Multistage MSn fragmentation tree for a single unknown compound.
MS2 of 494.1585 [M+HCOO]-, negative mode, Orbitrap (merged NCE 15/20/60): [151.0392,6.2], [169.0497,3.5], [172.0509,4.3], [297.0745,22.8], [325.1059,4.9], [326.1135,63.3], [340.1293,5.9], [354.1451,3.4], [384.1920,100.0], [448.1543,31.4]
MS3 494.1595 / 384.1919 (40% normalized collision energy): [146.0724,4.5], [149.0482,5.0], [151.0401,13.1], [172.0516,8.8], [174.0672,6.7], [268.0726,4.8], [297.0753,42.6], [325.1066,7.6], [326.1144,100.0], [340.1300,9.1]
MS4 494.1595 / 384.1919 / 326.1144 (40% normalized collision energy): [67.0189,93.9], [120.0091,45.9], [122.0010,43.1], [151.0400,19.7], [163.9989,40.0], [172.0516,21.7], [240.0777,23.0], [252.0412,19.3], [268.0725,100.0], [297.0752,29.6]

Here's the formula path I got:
C22H28N3O8S-, minus CH2O4S gives C21H26N3O4-, minus C4H10 gives C17H16N3O4-
{"formula": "C21H27N3O6S", "smiles": "c1c(C(=O)Nc2ccc3c(c2)N(C)S(=O)(=O)N3C)cc(OCC)c(OCC)c1OCC"}
